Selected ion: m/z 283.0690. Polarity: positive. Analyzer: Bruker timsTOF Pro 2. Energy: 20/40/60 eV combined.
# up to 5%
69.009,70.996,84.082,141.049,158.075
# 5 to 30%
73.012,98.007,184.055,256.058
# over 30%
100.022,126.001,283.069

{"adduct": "[M+H]+", "formula": "C11H14N4OS2", "groups": "amide, thiazole", "smiles": "C(=O)(Nc1nnc(CC(C)C)s1)c1scnc1C", "name": "4-methyl-N-[5-(2-methylpropyl)-1,3,4-thiadiazol-2-yl]-1,3-thiazole-5-carboxamide"}
